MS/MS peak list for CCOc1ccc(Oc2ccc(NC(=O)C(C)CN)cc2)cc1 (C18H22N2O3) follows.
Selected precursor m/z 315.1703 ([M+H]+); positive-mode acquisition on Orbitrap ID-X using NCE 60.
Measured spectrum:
MZ & Height & assignment \\
57.033 & 5 & C3H5O+ \\
81.033 & 18 & C5H5O+ \\
93.057 & 32 & C6H7N+ \\
109.028 & 100 & C6H5O2+ \\
125.047 & 3 &  \\
157.065 & 11 & C11H9O+ \\
201.078 & 12 & C12H11NO2+ \\
230.118 & 15 & C14H16NO2+ \\
